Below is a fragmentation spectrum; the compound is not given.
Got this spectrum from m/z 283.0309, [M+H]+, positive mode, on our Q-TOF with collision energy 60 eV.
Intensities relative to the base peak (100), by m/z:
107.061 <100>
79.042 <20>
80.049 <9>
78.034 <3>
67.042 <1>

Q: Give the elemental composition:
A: C12H11ClN2O2S
Q: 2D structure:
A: CN(c1cccnc1)S(=O)(=O)c1ccccc1Cl
